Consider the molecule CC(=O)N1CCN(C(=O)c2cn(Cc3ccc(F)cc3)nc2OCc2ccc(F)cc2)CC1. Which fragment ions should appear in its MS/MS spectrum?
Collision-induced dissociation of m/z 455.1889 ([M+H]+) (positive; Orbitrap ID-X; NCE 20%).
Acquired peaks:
strong (>30%): 109.0441 | medium (5-30%): 113.0702 / 345.1040 / 455.1889 | weak (<5%): 129.1015 / 173.0913 / 219.0559 / 237.1394 / 327.0936
